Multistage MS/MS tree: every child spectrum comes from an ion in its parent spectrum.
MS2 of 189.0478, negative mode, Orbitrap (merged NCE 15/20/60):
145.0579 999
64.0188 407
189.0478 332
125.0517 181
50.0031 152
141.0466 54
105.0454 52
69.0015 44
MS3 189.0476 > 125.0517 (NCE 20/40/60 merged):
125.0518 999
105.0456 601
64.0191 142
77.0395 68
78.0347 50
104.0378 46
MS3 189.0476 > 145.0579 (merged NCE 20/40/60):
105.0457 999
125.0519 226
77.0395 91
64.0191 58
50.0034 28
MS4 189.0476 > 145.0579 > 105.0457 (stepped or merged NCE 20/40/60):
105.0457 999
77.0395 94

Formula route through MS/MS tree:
C7H7F2N2O2- -(CHFO2)-> C6H6FN2-
C7H7F2N2O2- -(CO2)-> C6H7F2N2- -(F2H2)-> C6H5N2-
Q: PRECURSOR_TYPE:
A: [M-H]-
Q: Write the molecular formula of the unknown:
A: C7H8F2N2O2
Q: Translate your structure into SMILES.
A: Cc1nn(C)c(C(F)F)c1C(=O)O
